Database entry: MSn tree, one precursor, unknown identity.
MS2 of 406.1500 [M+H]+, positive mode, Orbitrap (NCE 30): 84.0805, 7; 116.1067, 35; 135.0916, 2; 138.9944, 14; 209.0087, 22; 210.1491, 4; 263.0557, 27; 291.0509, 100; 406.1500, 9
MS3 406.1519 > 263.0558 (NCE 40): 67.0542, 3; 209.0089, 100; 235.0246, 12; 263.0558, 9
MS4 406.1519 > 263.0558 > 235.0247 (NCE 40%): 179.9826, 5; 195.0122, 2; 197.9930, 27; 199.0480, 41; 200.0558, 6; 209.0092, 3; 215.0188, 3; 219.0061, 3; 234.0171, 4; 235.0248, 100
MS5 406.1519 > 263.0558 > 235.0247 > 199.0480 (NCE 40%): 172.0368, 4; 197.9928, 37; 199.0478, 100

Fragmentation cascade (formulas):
C18H24ClF3N3O2+ -(C7H13NO2)-> C11H11ClF3N2+ -(C2H4)-> C9H7ClF3N2+ -(ClH)-> C9H6F3N2+
{"formula": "C18H23ClF3N3O2", "smiles": "COC1CCCN(C(=O)C2CCN(c3ncc(C(F)(F)F)cc3Cl)CC2)C1"}
